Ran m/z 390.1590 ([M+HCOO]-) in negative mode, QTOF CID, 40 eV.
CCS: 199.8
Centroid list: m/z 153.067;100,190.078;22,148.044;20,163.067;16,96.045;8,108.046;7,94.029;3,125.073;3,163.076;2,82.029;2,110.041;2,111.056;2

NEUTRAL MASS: 345.1601
PRECURSOR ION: C18H21FN5O4-
FRAGMENTS: 190.078 C10H9FN3-, 163.067 C9H8FN2-, 153.067 C7H9N2O2-
FORMULA: C17H20FN5O2
RDBE: 10
GROUPS: lactam; urea; benzene ring; pyrazole; aryl fluoride
SMILES: Cc1c(NC(=O)NCCC2CNC(=O)C2)cnn1-c1ccc(F)cc1
